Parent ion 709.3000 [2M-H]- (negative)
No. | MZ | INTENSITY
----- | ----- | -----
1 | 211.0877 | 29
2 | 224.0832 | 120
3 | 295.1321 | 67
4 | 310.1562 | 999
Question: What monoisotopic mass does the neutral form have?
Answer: 355.1532
Question: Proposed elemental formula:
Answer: C19H21N3O4
Question: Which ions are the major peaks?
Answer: 310.1562 C18H20N3O2-; 224.0832 C13H10N3O-
Question: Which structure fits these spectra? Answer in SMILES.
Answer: CN(C(=O)c1ccncc1)c1ccc(CNC(=O)C(C)(C)C(=O)O)cc1
Question: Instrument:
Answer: Bruker timsTOF Pro 2
Question: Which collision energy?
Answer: 60 eV
Question: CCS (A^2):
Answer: 259.8
